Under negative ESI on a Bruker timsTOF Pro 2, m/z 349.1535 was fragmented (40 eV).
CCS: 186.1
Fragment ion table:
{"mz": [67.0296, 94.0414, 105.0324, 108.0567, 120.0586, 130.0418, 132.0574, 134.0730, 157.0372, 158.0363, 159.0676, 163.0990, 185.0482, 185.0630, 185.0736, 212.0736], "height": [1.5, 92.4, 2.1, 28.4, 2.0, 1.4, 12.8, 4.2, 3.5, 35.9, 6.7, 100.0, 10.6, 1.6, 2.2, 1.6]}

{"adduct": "[M-H]-", "neutral_mass": "350.1604", "precursor_ion": "C17H17N8O-", "fragments": "185.0482 C9H5N4O-, 163.0990 C8H11N4-, 159.0676 C8H7N4-, 158.0363 C8H4N3O-, 134.0730 C7H8N3-, 132.0574 C7H6N3-, 108.0567 C5H6N3-, 94.0414 C4H4N3-", "formula": "C17H18N8O", "rdbe": "13", "groups": "aniline nitrogen; urea; pyridine; piperazine; pyrazole", "smiles": "O=C(Nc1cccnc1-n1cccn1)N1CCN(c2cnccn2)CC1"}
